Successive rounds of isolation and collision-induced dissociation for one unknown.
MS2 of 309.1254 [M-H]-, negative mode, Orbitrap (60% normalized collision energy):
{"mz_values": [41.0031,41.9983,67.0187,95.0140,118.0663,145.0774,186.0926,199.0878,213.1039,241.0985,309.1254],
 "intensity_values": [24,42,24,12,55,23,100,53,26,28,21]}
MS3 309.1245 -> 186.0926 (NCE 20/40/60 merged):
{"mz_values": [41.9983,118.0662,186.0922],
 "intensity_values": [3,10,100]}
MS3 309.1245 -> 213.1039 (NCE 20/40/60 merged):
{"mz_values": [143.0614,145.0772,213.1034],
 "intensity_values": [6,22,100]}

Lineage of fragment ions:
C18H17N2O3- -(C6H5NO2)-> C12H12NO-
C18H17N2O3- -(C5H4O2)-> C13H13N2O-
{"formula": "C18H18N2O3", "smiles": "O=C(Nc1ccc2c(c1)CN(C(=O)c1ccco1)CC2)C1CC1"}
